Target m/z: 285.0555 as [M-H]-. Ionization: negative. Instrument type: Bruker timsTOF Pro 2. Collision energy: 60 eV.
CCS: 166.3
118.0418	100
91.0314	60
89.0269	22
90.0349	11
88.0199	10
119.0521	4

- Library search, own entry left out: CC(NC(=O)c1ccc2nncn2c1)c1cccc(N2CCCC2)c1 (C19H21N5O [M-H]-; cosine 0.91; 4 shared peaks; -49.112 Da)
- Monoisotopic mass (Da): 286.0621
- Formulas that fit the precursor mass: C9H8F2N6O3 (+0.6 ppm), C14H11ClN4O (+2.2 ppm), C8H15FN2O6S (-2.5 ppm), C13H16Cl2N2O (-4.2 ppm), C9H11FN6O2S (-7.2 ppm); 53 CHNOPSFCl formulas within 10 ppm
- MolecularFormula: C14H11ClN4O
- Key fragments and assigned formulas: 119.0521 C8H7O-; 118.0418 C6H4N3-; 90.0349 C6H4N-; 89.0269 C6H3N-; 88.0199 C6H2N-
- List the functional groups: amide; benzene ring; pyridine; aryl chloride
- Structure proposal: Cc1ccc(NC(=O)c2ccc3nncn3c2)cc1Cl
